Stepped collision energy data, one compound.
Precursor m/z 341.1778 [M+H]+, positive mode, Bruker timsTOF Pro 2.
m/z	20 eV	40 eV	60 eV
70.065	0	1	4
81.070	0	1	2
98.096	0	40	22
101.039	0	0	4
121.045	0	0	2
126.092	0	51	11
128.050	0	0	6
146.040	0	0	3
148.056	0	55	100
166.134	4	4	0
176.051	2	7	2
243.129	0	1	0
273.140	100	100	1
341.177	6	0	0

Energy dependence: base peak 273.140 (C16H18FN2O+) at low CE -> 148.056 (C9H7FN+) at high CE.
{"fragments": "273.140 C16H18FN2O+; 148.056 C9H7FN+; 126.092 C7H12NO+; 98.096 C6H12N+", "formula": "C19H21FN4O", "smiles": "O=C(Cc1c[nH]c2cc(F)ccc12)N1CCCCC1Cn1cccn1"}
